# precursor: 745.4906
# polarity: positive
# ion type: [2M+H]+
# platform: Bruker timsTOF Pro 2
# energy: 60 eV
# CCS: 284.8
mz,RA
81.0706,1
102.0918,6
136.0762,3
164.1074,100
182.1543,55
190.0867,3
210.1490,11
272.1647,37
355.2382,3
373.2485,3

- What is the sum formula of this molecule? C22H32N2O3
- Please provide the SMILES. C1CC(NC(=O)C(C)(C)C)CCC1C(=O)N1CCC(C)c2cccc(O)c21
- Common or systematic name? N-[4-(8-hydroxy-4-methyl-1,2,3,4-tetrahydroquinoline-1-carbonyl)cyclohexyl]-2,2-dimethylpropanamide
